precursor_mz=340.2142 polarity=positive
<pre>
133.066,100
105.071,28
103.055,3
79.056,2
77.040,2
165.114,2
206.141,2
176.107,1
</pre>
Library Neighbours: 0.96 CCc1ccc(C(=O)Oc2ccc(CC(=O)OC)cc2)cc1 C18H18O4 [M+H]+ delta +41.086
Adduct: [M+H]+
Candidate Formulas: C16H26FN5O2 (-0.4 ppm), C17H30N3O2P (-1.9 ppm), C19H25N5O (+3.0 ppm), C15H33NO5S (-3.0 ppm), C16H29N5OS (-7.0 ppm); 21 CHNOPSFCl formulas within 10 ppm
Formula: C19H25N5O
Fragments: 133.066 C9H9O+, 105.071 C8H9+
Diagnostic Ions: 77.040 = phenyl
Rdbe: 10
Smiles: Cc1ccc(C(=O)N2CCN(c3ccnc(N(C)C)n3)CC2)cc1C
Instrument: Bruker timsTOF Pro 2
Collision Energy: 40 eV
Ccs: 182.1
